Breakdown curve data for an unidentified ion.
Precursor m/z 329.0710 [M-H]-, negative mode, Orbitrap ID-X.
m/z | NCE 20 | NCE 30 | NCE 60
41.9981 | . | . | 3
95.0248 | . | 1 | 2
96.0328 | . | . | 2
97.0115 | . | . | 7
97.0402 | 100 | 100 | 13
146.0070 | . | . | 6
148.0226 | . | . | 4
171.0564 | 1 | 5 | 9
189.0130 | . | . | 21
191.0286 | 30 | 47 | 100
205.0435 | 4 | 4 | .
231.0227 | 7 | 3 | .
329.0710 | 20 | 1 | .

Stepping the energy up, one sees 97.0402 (C4H5N2O-) lose its lead to 191.0286 (C9H7N2OS-).
- MolecularFormula: C15H14N4O3S
- Structure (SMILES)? N(C(=O)Cn1cnc2sc3c(c2c1=O)CCC3)c1cc(C)on1
